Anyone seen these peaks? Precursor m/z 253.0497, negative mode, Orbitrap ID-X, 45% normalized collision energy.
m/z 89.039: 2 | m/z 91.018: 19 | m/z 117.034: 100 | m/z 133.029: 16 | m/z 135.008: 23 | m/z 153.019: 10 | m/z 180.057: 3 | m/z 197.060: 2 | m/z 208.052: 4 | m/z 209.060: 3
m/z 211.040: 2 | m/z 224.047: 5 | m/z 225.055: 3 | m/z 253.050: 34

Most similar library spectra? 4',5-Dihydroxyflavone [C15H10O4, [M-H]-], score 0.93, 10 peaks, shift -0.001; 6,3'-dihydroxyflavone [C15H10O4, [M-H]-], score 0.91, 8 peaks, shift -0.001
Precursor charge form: [M-H]-
Which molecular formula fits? C15H10O4
Peak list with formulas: 133.029 C8H5O2-, 117.034 C8H5O-, 91.018 C6H3O-
Ring/double-bond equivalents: 11
Into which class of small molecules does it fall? Flavones
Compound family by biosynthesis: Shikimates and Phenylpropanoids / Flavonoids
Which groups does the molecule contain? phenol, benzene ring
Q: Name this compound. 7,4'-Dihydroxyflavone
2D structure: O=c1cc(-c2ccc(O)cc2)oc2cc(O)ccc12
